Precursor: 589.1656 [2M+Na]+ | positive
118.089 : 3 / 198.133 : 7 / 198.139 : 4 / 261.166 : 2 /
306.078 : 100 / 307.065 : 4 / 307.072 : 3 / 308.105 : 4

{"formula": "C13H17NO4S", "fragments": "306.078 C13H17NNaO4S+", "smiles": "CCc1sc(C(=O)N2CCOCC2C(=O)O)cc1C", "name": "4-(5-ethyl-4-methylthiophene-2-carbonyl)morpholine-3-carboxylic acid", "instrument": "Bruker timsTOF Pro 2", "collision_energy": "20 eV", "ccs": "239.4"}
